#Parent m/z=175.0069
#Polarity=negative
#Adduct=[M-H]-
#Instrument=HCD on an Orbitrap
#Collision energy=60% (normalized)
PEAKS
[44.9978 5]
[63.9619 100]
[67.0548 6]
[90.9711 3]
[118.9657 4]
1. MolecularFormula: C6H8O4S
2. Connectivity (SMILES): O=C(O)C1C2CS(=O)(=O)CC21
